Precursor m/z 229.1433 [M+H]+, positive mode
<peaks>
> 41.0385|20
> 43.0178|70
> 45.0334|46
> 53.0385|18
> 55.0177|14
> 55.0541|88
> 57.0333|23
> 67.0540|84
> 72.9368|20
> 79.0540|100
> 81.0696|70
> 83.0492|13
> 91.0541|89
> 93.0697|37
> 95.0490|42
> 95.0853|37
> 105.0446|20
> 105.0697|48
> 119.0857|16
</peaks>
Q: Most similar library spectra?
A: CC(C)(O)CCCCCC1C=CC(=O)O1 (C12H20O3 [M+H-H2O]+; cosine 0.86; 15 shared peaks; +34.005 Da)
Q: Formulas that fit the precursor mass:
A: C12H20O4 (-0.6 ppm)
Q: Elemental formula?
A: C12H20O4
Q: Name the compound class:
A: Fatty Acyls / Fatty alcohols
Q: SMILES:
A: CC1=C(CCCCC(O)C(C)O)COC1=O
Q: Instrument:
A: Orbitrap ID-X
Q: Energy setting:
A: 60% (normalized)
